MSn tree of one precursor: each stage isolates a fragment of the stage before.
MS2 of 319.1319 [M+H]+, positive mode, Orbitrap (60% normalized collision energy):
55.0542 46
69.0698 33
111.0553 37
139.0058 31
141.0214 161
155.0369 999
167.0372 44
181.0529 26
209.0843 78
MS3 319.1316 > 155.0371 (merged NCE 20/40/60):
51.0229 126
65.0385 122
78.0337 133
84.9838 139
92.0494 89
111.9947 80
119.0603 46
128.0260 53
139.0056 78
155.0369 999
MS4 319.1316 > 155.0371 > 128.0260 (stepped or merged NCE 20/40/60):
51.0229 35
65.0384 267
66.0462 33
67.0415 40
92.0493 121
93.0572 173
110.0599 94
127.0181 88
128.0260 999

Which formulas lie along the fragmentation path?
C16H20ClN4O+ -(C9H12N2O)-> C7H8ClN2+ -(CHN)-> C6H7ClN+
FORMULA: C16H19ClN4O
SMILES: Cc1cnc(OCC2CCCN(c3ccncc3Cl)C2)nc1
